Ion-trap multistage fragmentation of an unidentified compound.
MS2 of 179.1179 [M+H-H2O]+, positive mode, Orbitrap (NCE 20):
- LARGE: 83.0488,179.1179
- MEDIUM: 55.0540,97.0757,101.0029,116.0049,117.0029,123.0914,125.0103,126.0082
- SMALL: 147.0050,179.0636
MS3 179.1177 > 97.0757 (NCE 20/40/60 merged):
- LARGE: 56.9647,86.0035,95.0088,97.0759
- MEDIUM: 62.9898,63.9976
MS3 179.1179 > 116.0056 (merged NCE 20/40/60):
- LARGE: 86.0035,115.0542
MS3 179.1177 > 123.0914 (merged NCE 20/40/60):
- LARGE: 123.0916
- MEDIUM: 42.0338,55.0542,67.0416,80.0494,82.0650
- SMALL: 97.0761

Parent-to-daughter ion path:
C10H15N2O+ -(C5H6O)-> C5H9N2+
C10H15N2O+ -(C3H4O)-> C7H11N2+
{"formula": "C10H16N2O2", "smiles": "Cc1cc(C)n(C(C)C(C)C(=O)O)n1"}
